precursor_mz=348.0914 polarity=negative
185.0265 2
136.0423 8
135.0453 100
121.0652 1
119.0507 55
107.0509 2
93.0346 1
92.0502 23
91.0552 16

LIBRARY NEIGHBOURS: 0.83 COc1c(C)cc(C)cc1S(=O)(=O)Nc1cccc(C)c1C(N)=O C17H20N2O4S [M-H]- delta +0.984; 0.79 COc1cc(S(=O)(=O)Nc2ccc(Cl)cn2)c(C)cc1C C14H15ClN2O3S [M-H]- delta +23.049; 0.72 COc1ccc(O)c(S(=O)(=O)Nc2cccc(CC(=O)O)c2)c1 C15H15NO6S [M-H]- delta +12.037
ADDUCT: [M-H]-
NEUTRAL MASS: 349.0984
CANDIDATE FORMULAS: C14H21Cl2F4N (-0.1 ppm), C13H15F4N5S (+0.7 ppm), C17H19NO5S (+0.8 ppm), C11H24ClNO7S (+7.1 ppm); 84 CHNOPSFCl formulas within 10 ppm
FORMULA: C17H19NO5S
FRAGMENTS: 119.0507 C8H7O-, 92.0502 C6H6N-, 91.0552 C7H7-
RDBE: 9
SMILES: CCOc1cc(C)c(C)cc1S(=O)(=O)Nc1cccc(C(=O)O)c1
INSTRUMENT: Bruker timsTOF Pro 2
COLLISION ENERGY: 60 eV
CCS: 180.3
